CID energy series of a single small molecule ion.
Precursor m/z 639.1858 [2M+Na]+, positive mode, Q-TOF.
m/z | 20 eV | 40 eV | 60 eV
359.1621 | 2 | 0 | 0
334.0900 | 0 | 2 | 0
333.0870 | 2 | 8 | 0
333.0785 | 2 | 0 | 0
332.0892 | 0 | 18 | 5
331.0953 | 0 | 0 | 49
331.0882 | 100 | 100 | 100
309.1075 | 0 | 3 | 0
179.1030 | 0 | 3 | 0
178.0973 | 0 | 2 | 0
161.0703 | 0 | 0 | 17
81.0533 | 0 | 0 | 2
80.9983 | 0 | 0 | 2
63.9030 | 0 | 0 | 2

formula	C18H16N2OS
smiles	c1nc2c(C(=O)N3CCC(c4ccccc4)C3)cccc2s1
name	4-(3-phenylpyrrolidine-1-carbonyl)-1,3-benzothiazole
